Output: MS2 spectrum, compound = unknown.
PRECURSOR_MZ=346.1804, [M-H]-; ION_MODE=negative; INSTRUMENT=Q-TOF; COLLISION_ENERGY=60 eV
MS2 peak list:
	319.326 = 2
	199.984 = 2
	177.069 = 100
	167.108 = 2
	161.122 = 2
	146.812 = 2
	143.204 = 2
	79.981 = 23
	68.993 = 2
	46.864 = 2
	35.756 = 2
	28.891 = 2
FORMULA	C15H29N3O4S
SMILES	COC1(CNC(=O)N2CCC(CS(N)(=O)=O)CC2)CCCCC1
